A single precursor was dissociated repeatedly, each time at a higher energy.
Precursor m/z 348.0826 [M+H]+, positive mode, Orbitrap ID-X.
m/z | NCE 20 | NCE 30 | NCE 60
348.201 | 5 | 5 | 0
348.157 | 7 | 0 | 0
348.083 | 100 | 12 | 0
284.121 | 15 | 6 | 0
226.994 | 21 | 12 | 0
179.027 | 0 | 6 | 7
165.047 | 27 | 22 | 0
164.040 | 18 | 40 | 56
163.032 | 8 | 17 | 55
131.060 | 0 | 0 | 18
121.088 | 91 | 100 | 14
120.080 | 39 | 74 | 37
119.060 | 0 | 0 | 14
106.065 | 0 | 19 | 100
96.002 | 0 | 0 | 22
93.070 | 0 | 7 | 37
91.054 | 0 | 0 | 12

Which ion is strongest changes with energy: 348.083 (C16H18N3O2S2+) at the low end, 106.065 (C7H8N+) at the high end.
1. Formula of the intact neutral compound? C16H17N3O2S2
2. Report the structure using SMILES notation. CCc1ccc(NS(=O)(=O)c2cc(-c3ccn[nH]3)sc2C)cc1
